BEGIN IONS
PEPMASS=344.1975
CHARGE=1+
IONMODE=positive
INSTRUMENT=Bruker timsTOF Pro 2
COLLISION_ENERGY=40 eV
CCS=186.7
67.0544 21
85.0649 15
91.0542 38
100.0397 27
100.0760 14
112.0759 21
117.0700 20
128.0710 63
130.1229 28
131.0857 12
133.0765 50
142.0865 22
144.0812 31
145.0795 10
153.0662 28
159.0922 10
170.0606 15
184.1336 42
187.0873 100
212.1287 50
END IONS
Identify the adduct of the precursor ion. [M+H]+. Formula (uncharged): C19H25N3O3. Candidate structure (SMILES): CCN(CC1CCOC1)C(=O)CCc1nc(-c2ccc(C)cc2)no1.
